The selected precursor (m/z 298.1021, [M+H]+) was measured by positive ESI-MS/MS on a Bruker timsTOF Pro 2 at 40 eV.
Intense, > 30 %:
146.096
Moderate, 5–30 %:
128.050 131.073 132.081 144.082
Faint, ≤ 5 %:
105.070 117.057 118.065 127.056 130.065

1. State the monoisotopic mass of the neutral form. 297.0936
2. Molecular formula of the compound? C16H15N3OS
3. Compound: 1-{1-[3-(thiophen-2-yl)-1,2,4-oxadiazol-5-yl]ethyl}-2,3-dihydro-1H-indole
4. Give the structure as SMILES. CC(c1nc(-c2cccs2)no1)N1CCc2ccccc21
